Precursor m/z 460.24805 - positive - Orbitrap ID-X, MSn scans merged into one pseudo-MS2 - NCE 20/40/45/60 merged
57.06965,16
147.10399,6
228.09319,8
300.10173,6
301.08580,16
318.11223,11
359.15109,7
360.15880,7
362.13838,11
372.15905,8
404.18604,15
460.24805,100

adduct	[M+H]+
formula	C29H33NO4
fragments	404.18604 C25H26NO4+; 372.15905 C24H22NO3+; 362.13838 C22H20NO4+; 360.15880 C23H22NO3+; 359.15109 C23H21NO3+; 318.11223 C20H16NO3+; 301.08580 C20H13O3+; 57.06965 C4H9+
diagnostic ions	57.06965 = butyl cation
class	Benzene and substituted derivatives / Terphenyls
smiles	CC(C)(C)c1cc(-c2cc(-c3ccc(C(=O)O)cc3)ccc2OCCO)ccc1N1CCCC1
name	Trifarotene
